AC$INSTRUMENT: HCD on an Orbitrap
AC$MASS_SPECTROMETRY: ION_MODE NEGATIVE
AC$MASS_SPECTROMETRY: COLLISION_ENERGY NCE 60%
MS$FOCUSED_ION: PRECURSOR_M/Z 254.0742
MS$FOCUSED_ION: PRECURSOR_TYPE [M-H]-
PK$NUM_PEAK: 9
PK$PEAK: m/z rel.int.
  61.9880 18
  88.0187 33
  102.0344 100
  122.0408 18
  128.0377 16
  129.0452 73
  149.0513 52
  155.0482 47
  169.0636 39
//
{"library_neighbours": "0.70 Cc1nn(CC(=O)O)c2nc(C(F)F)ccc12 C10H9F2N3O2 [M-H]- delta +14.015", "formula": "C11H11F2N3O2", "smiles": "Cc1cc(C(F)F)c2c(C)nn(CC(=O)O)c2n1"}
